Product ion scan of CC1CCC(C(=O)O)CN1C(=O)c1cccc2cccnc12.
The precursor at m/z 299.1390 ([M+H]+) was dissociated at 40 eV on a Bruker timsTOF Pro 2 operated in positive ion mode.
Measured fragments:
+++ [> 30 %]: 156.0454; 128.0505
CCS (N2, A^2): 166.2
